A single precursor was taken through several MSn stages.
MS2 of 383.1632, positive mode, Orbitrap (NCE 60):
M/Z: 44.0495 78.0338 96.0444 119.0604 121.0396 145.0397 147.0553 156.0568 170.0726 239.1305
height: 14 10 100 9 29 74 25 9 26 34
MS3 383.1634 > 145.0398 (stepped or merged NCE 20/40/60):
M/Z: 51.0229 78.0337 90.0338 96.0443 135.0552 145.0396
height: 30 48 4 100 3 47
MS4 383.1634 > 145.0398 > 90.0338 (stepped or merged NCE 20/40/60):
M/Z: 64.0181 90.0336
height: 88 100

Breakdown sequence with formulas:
C19H20FN6O2+ -(C11H15FN4O)-> C8H5N2O+ -(C2HNO)-> C6H4N+
Adduct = [M+H]+
Formula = C19H19FN6O2
Smiles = Cc1nc(N2CC3CN(c4cc(=O)n5ccccc5n4)CC3C2)[nH]c(=O)c1F
